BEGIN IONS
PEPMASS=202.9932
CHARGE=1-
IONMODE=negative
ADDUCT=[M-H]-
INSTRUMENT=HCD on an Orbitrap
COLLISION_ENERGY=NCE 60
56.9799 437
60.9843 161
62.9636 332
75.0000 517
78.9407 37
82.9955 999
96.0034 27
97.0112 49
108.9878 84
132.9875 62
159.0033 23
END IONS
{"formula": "C7H9O3PS", "smiles": "CP(C)(=O)c1csc(C(=O)O)c1", "name": "4-(Dimethylphosphoryl)thiophene-2-carboxylic acid"}
